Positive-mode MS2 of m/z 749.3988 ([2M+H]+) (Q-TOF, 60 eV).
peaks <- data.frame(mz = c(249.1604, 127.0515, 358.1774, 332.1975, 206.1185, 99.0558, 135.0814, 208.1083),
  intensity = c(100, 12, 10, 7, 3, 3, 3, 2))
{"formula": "C19H26N4O4", "fragments": "332.1975 C18H26N3O3+; 249.1604 C14H21N2O2+; 206.1185 C12H16NO2+; 127.0515 C5H7N2O2+; 99.0558 C4H7N2O+", "rdbe": "9", "smiles": "Cc1cc(C)cc(OCC(=O)N2CCN(C(=O)C3(NC(N)=O)CC3)CC2)c1", "name": "(1-{4-[2-(3,5-dimethylphenoxy)acetyl]piperazine-1-carbonyl}cyclopropyl)urea"}
